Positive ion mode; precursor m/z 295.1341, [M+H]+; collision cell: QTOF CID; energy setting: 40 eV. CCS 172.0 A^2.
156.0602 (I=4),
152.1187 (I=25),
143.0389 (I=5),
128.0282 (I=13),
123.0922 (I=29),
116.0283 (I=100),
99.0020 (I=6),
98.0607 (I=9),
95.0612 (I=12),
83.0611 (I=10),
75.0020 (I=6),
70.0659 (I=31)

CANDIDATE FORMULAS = C12H18N6OS (+1.8 ppm), C13H20F2O5 (-3.6 ppm), C11H23ClN4OS (-4.4 ppm), C14H16F2N4O (-8.1 ppm); 30 CHNOPSFCl formulas within 10 ppm
FORMULA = C12H18N6OS
FRAGMENTS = 152.1187 C8H14N3+; 128.0282 C4H6N3S+; 123.0922 C7H11N2+; 116.0283 C3H6N3S+; 70.0659 C4H8N+
GROUPS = amide; secondary amine; pyrazole
SMILES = Cc1cnn(CC(C)NCC(=O)Nc2nnc(C)s2)c1
NAME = N-(5-methyl-1,3,4-thiadiazol-2-yl)-2-{[1-(4-methyl-1H-pyrazol-1-yl)propan-2-yl]amino}acetamide
